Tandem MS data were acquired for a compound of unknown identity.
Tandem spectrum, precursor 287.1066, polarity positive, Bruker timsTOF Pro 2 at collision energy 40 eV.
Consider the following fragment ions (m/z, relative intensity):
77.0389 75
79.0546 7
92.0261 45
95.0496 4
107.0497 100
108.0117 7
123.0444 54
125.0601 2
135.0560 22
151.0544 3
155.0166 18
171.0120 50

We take [M+H]+, so the intact neutral weighs 287.1066 - 1.0073 = 286.0993 Da.
Taking C12H18N2O4S from the 42 candidates at 10 ppm (+2.1 ppm error, RDBE 5).
Fragment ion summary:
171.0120 C7H7O3S+, loss of C5H12N2O
155.0166 C7H7O2S+, loss of C5H12N2O2
108.0117 C2H6NO2S+, loss of C10H13NO2
107.0497 C7H7O+, loss of C5H12N2O3S
95.0496 C6H7O+, loss of C6H12N2O3S
92.0261 C6H4O+, loss of C6H15N2O3S
79.0546 C6H7+, loss of C6H12N2O4S
77.0389 C6H5+, loss of C6H14N2O4S; phenyl
Substructures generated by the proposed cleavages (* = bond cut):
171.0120 *S(=O)(=O)c1ccc(OC)cc1
108.0117 *C(C)NS(*)(=O)=O
107.0497 *c1ccc(OC)cc1
95.0496 *Oc1ccc(*)cc1
With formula C12H18N2O4S, the structure that explains the spectrum is COc1ccc(S(=O)(=O)NC(C)C(=O)N(C)C)cc1.
